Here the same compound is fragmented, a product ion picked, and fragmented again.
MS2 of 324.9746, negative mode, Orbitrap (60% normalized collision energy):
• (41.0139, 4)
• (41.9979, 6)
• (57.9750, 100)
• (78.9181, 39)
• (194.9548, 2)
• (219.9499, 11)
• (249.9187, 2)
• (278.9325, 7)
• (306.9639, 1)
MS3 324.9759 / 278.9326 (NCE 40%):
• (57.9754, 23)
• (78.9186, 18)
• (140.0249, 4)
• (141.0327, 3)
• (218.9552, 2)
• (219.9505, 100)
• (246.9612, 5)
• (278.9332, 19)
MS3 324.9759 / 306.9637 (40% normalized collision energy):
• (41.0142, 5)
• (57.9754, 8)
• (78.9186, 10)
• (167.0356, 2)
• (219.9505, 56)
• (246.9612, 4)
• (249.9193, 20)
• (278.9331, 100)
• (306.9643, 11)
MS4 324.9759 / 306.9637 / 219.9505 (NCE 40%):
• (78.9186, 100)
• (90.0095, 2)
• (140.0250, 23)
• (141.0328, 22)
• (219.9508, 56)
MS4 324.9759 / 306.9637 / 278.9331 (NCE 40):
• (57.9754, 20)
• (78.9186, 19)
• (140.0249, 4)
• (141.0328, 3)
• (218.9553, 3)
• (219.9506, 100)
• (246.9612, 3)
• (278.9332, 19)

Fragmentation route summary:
C11H10BrN4OS-, minus C2H6O gives C9H4BrN4S-
C11H10BrN4OS-, minus H2O gives C11H8BrN4S-, minus C3H5NS gives C8H3BrN3-
C11H10BrN4OS-, minus H2O gives C11H8BrN4S-, minus C2H4 gives C9H4BrN4S-
ADDUCT	[M-H]-
FORMULA	C11H11BrN4OS
SMILES	CCSc1nc(=O)c(-c2cc(Br)ccc2N)n[nH]1
